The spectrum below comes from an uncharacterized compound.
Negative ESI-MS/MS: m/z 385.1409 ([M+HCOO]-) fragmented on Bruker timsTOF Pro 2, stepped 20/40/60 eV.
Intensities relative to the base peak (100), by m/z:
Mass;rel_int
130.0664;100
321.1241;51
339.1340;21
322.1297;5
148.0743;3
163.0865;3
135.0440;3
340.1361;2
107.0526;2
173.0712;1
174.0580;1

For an [M+HCOO]- ion, the uncharged species has mass 385.1409 - 44.9982 = 340.1427 Da.
Got 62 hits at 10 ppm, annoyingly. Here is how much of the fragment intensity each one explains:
C12H20N8O2S -0.9 ppm, 100%
C19H20N2O4 +1.1 ppm, 98%
C16H21FN2O5 -2.2 ppm, 100%
C12H17F5N6 -2.3 ppm, 100%
C17H25FN2S2 -4.8 ppm, 100%
Fragment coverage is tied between C19H20N2O4 and C12H17F5N6; the assignment is C19H20N2O4 (+1.1 ppm, RDBE 11).
What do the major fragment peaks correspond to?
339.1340 C19H19N2O4-, loss of formic acid from the adduct (CH2O2)
321.1241 C19H17N2O3-, loss of CH4O3
130.0664 C9H8N-, loss of C11H13NO6
The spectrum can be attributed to 1-[2-(1,3-dioxaindan-5-yl)ethyl]-3-[(1S,2R)-2-hydroxy-2,3-dihydro-1H-inden-1-yl]urea, C19H20N2O4, O=C(NCCc1ccc2c(c1)OCO2)NC1c2ccccc2CC1O.
Chiral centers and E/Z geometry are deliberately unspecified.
